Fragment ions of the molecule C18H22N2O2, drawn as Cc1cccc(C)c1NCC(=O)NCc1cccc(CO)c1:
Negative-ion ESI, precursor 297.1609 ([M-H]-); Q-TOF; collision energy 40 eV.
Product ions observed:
strong (>30%): 105.035 [C7H5O-] 106.067 [C7H8N-] 120.081 [C8H10N-] 130.066 [C9H8N-]
medium (5-30%): 77.038 [C6H5-] 104.050 [C7H6N-] 107.051 [C7H7O-] 116.051 [C8H6N-] 132.045 [C8H6NO-] 134.061 [C8H8NO-] 177.102 [C10H13N2O-]
weak (<5%): 102.033 [C7H4N-] 131.051 [C9H7O-] 132.084 [C9H10N-] 142.066 [C10H8N-] 162.056 [C9H8NO2-] 297.167
CCS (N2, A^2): 179.7
